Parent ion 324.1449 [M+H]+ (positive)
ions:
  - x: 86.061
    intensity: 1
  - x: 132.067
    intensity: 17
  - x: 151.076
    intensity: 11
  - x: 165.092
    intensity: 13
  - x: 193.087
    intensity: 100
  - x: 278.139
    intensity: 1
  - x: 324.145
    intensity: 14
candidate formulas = C17H25NOS2 (-0.4 ppm), C9H18F5N5O2 (-1.4 ppm), C16H21NO6 (+2.3 ppm), C9H19ClFN9O (-2.7 ppm), C10H22FN7S2 (+4.4 ppm); 33 CHNOPSFCl formulas within 10 ppm
formula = C16H21NO6
fragments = 193.087 C11H13O3+, 165.092 C10H13O2+, 151.076 C9H11O2+, 132.067 C5H10NO3+
smiles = COc1cc(CCC(=O)N2CCOC(C(=O)O)C2)cc(OC)c1
instrument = Bruker timsTOF Pro 2
collision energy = 20 eV
ccs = 175.0
